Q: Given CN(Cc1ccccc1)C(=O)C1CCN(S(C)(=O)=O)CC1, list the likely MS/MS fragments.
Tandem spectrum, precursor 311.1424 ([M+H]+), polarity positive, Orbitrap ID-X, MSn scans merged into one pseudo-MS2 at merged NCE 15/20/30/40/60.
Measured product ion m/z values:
ABUNDANT: 65.038 [C5H5+], 82.065 [C5H8N+], 91.054 [C7H7+], 219.080 [C8H15N2O3S+], 311.143 [C15H23N2O3S+]. LESS ABUNDANT: 84.080 [C5H10N+], 96.081 [C6H10N+], 122.096 [C8H12N+], 124.076 [C7H10NO+], 148.042 [C5H10NO2S+], 160.043 [C6H10NO2S+], 202.090.
